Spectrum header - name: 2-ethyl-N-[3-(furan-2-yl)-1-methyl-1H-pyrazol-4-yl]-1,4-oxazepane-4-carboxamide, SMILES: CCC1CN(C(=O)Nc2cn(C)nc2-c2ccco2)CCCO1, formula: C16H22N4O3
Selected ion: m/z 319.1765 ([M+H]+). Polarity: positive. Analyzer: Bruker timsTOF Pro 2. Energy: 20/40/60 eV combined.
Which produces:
| m/z | rel. int. |
|---|---|
| 130.1230 | 100 |
| 190.0616 | 62 |
| 319.1770 | 36 |
| 86.0964 | 18 |
| 121.0402 | 14 |
| 93.0451 | 14 |
| 162.0669 | 13 |
| 156.1020 | 12 |
| 135.0557 | 8 |
| 112.1123 | 7 |
